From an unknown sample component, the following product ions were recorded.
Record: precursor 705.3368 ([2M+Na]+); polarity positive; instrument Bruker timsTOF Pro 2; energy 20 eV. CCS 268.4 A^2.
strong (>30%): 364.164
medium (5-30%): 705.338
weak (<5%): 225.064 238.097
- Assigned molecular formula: C19H23N3O3
- SMILES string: Cc1nn(-c2ccccc2)cc1C(=O)N(C)C1(C(=O)O)CCCCC1
